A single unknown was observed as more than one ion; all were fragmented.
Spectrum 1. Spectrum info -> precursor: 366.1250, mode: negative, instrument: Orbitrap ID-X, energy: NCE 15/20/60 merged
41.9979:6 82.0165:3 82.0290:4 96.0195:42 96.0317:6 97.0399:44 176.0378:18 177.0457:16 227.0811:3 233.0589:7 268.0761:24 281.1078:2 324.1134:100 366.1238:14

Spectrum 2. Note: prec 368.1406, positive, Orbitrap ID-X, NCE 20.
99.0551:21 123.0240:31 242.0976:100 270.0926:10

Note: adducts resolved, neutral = 367.1323 from 366.1250 as [M-H]-; 367.1333 from 368.1406 as [M+H]+.
- Molecular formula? C20H18FN3O3
- Which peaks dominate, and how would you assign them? from the [M+H]+ precursor, 270.0926 C16H13FNO2+; 242.0976 C15H13FNO+; 123.0240 C7H4FO+; 99.0551 C4H7N2O+
- Structural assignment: Cc1cc(NC(=O)C(Cc2ccccc2)NC(=O)c2ccc(F)cc2)no1
